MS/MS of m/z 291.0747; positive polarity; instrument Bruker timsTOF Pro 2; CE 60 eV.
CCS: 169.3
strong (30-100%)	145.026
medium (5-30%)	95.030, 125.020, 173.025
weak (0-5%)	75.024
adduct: [M+H]+
formula: C15H9F3N2O
precursor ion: C15H10F3N2O+
fragments: 145.026 C7H4F3+, 125.020 C7H3F2+
rdbe: 11
smiles: O=C(Nc1cccc(C#N)c1)c1ccc(C(F)(F)F)cc1
